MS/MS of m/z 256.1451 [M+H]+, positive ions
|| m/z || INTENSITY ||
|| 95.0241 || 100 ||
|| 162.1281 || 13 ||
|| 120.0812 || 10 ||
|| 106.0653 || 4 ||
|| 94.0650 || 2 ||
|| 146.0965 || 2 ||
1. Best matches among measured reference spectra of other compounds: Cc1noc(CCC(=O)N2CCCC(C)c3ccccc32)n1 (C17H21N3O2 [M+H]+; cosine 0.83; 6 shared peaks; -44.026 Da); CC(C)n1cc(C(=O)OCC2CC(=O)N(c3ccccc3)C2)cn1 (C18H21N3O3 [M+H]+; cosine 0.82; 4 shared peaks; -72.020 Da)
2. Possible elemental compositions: C7H19ClFN7 (+1.5 ppm), C12H18FN3O2 (-1.9 ppm), C15H17N3O (+2.6 ppm), C10H17F4N3 (+7.7 ppm); 11 CHNOPSFCl formulas within 10 ppm
3. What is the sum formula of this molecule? C15H17N3O
4. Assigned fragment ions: 162.1281 C11H16N+, 120.0812 C8H10N+, 106.0653 C7H8N+, 95.0241 C4H3N2O+
5. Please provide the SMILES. c1ccc2c(c1)N(C(=O)c1cc[nH]n1)CCCC2C
6. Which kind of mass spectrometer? Bruker timsTOF Pro 2
7. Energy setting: 40 eV
8. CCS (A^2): 154.4
